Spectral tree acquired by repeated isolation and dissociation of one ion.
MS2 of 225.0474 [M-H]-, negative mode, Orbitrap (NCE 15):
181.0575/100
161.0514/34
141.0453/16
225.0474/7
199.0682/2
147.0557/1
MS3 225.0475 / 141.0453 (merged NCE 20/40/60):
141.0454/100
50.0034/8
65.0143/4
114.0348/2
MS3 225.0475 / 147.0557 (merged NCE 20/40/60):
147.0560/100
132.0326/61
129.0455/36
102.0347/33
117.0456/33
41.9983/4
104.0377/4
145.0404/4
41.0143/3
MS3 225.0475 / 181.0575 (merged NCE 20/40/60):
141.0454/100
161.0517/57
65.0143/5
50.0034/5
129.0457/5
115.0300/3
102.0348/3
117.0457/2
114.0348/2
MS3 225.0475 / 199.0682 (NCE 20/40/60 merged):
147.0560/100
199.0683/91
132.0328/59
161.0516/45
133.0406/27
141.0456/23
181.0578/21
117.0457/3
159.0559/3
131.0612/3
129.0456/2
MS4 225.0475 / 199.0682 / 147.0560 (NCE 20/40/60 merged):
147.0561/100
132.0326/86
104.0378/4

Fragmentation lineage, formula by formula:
C10H7F2N2O2-, minus CH2F2O2 gives C9H5N2-
C10H7F2N2O2-, minus CO2 gives C9H7F2N2-
{"formula": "C10H8F2N2O2", "smiles": "Cn1c(C(F)(F)C(=O)O)nc2ccccc21"}
